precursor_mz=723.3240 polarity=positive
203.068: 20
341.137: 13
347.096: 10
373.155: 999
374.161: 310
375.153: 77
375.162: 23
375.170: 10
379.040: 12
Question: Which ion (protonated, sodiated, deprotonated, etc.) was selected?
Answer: [2M+Na]+
Question: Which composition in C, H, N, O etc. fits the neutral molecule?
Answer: C18H26N2O3S
Question: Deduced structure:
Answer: COC(C)(C(=O)N1CCC(NC(=O)c2ccc(C)s2)CC1)C1CC1
Question: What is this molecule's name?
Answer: N-[1-(2-cyclopropyl-2-methoxypropanoyl)piperidin-4-yl]-5-methylthiophene-2-carboxamide
Question: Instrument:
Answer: Bruker timsTOF Pro 2
Question: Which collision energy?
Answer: 60 eV
Question: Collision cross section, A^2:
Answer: 263.2
